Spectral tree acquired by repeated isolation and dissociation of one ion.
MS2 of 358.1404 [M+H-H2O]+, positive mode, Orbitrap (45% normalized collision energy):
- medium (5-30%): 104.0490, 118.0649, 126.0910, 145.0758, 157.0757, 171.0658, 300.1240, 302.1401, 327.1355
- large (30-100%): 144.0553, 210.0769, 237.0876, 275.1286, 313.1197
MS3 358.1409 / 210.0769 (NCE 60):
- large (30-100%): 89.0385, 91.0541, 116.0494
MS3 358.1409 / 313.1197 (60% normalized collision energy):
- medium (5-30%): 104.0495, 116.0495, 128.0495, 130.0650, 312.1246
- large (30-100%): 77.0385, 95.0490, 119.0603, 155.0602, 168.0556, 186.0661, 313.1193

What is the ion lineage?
C19H16N7O+, minus C8H8N2O gives C11H8N5+
C19H16N7O+, minus CH3NO gives C18H13N6+
Q: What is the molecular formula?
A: C19H17N7O2
Q: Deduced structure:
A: Cc1ccc(Nc2nc3nonc3nc2NNC(=O)c2ccccc2)cc1C
Q: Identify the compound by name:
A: N'-[6-(3,4-dimethylanilino)-[1,2,5]oxadiazolo[3,4-b]pyrazin-5-yl]benzohydrazide
